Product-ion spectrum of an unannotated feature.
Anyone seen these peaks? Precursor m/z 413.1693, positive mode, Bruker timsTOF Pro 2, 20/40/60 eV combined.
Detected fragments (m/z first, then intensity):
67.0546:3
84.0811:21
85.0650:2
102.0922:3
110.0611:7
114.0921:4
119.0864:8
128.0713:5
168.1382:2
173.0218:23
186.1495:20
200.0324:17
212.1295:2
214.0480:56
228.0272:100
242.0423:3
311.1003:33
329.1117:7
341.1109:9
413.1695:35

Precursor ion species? [M+H]+. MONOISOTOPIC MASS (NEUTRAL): 412.1610. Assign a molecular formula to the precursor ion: C20H24F3N2O4+. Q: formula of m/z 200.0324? C9H5F3NO+. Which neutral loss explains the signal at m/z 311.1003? C5H10O2. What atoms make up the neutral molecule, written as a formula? C20H23F3N2O4. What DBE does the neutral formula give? 9. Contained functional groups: amide, benzene ring, indole, piperidine, trifluoromethyl. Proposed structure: O=C(c1cc2ccc(OC(F)(F)F)cc2[nH]1)N1CCC(OC2CCOCC2)CC1.
